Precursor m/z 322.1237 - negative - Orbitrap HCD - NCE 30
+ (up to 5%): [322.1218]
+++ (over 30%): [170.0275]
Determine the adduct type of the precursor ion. [M-H]-
Molecular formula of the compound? C15H21N3O3S
Rings/DBs: 7
Which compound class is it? Benzenesulfonamides
Translate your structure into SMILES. Cc1ccc(S(=O)(=O)NC(=O)NN2CC3CCCC3C2)cc1
Compound: gliclazide
